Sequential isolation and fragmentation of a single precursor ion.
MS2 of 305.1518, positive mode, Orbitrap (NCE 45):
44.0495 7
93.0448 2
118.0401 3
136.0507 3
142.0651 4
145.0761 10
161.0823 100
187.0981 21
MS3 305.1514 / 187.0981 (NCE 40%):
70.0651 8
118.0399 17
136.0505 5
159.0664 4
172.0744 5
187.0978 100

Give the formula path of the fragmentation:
C17H17N6+, minus C7H6N2 gives C10H11N4+
adduct: [M+H]+
formula: C17H16N6
smiles: N#Cc1ccccc1N1CCN(c2ncnc3[nH]ccc23)CC1
